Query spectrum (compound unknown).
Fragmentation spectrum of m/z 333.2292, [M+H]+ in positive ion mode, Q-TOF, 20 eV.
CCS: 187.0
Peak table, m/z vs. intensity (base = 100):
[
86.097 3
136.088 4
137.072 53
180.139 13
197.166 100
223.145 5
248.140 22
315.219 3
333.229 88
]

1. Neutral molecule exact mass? 332.2212
2. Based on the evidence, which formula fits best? C18H28N4O2
3. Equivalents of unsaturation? 7
4. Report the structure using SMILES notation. C1CCCCN1C(=O)C1CCC(NC(=O)c2cn[nH]c2C(C)C)C1
